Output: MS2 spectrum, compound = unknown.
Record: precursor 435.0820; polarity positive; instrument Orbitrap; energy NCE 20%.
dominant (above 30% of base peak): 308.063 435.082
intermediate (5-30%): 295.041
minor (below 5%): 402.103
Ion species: [M+H]+. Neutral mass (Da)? 434.0750. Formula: C18H19ClN6OS2. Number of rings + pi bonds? 12. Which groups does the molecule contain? amide, thioether, benzene ring, pyrimidine, aryl chloride. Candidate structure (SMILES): Cc1cc(C)nc(SCc2nnc(SCC(=O)Nc3cccc(Cl)c3)n2C)n1.
